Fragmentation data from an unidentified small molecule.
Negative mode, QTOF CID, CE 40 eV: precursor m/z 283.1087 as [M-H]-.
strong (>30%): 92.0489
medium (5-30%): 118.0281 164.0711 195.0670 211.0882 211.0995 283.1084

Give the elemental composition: C16H16N2O3. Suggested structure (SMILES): COCC(=O)Nc1ccc(C(=O)Nc2ccccc2)cc1. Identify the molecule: 4-(2-methoxyacetamido)-N-phenylbenzamide.
